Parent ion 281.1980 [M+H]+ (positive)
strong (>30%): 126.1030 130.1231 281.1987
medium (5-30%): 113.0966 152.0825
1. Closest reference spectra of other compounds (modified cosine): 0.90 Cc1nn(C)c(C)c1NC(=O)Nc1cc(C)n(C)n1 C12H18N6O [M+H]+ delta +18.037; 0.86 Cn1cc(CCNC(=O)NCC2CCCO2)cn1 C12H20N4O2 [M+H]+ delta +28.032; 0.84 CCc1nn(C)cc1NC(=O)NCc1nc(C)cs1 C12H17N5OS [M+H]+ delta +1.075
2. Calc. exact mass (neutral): 280.1899
3. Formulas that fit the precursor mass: C11H25FN4O3 (-1.2 ppm), C14H24N4O2 (+2.8 ppm), C12H29N2O3P (-3.1 ppm), C13H29ClN2O2 (-3.7 ppm)
4. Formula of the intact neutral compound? C14H24N4O2
5. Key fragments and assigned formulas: 152.0825 C7H10N3O+; 130.1231 C7H16NO+; 126.1030 C6H12N3+; 113.0966 C7H13O+
6. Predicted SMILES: CC(NC(=O)Nc1ccn(C(C)C)n1)C1CCCCO1
7. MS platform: Orbitrap ID-X
8. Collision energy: 20% (normalized)
